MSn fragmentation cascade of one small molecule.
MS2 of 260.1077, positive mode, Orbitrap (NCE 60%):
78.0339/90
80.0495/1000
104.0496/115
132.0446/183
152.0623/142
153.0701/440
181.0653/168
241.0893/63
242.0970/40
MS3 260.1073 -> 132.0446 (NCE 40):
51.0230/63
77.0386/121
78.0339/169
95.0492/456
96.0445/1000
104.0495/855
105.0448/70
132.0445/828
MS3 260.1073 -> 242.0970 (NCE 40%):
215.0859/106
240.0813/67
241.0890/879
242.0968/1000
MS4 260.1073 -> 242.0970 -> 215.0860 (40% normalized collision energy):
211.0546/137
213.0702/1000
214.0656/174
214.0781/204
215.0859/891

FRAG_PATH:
C18H14NO+ -(C10H8)-> C8H6NO+
C18H14NO+ -(H2O)-> C18H12N+ -(CHN)-> C17H11+
ADDUCT	[M+H]+
FORMULA	C18H13NO
SMILES	O=C(C=Cc1ccc2ccccc2c1)c1cccnc1
